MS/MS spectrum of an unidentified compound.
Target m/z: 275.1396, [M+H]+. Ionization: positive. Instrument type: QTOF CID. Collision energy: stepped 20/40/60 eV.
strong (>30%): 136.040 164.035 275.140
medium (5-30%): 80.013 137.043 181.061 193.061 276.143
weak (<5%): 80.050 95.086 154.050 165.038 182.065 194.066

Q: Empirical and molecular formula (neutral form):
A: C15H18N2O3
Q: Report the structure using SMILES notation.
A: O=C(c1ccc2c(n1)OCCO2)N1CCC2CCCC21
